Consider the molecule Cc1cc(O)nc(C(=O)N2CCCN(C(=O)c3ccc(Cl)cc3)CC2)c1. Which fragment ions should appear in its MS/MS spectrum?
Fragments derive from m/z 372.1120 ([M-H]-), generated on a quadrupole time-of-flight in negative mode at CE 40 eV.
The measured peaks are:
1) [108.0457, 1000]
2) [154.0059, 27]
3) [162.0434, 55]
4) [177.0667, 743]
